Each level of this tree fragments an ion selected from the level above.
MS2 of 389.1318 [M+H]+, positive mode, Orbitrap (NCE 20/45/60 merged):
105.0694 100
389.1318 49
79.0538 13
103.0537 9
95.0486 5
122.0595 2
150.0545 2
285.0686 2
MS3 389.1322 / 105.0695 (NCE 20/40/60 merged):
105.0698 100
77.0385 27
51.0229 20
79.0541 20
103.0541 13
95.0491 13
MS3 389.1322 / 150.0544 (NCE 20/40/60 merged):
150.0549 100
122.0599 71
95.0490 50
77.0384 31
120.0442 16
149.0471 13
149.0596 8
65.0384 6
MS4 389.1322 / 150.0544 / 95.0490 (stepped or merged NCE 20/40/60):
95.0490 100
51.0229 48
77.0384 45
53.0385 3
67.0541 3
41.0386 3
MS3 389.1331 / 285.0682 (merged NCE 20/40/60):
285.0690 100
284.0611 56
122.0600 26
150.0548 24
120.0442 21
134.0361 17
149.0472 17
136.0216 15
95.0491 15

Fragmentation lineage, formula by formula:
C23H21N2O2S+, minus C15H12N2O2S gives C8H9+
C23H21N2O2S+, minus C8H8 gives C15H13N2O2S+
Assigned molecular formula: C23H20N2O2S. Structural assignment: Oc1cc(O)ccc1-c1csc(=Nc2ccccc2)n1CCc1ccccc1.
